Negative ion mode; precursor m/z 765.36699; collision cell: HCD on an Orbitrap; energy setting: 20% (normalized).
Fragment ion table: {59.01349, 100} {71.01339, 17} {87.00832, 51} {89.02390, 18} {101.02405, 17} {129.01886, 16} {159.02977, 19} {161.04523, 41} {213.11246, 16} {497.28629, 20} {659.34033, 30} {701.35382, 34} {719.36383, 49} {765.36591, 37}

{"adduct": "[M+HCOO]-", "formula": "C38H56O13", "smiles": "CC(=O)OC(C)(C)C=CC(=O)C(C)(O)C1C(O)CC2(C)C3CC=C4C(CC(OC5OC(CO)C(O)C(O)C5O)C(=O)C4(C)C)C3(C)C(=O)CC12C", "name": "Arvenin I"}
